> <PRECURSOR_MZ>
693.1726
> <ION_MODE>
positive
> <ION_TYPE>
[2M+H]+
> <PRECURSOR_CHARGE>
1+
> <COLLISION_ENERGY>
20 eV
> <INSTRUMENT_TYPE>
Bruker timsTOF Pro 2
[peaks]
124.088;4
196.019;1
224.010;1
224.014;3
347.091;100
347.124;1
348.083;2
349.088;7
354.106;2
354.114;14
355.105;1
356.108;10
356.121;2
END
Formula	C16H15ClN4O3
Fragments	347.091 C16H16ClN4O3+, 124.088 C6H10N3+
Smiles	O=C(CN1C(=O)COc2ccc(Cl)cc21)N1CCc2cn[nH]c2C1
